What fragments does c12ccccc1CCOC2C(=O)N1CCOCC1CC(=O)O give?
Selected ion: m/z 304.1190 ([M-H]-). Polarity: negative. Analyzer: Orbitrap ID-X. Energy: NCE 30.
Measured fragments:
strong (>30%): 144.066 [C6H10NO3-]
medium (5-30%): 57.034 [C3H5O-] 131.050 [C9H7O-] 133.065 [C9H9O-] 202.087 [C12H12NO2-] 260.128 [C15H18NO3-]
weak (<5%): 41.998 [CNO-] 83.013 [C4H3O2-] 304.119 [C16H18NO5-]
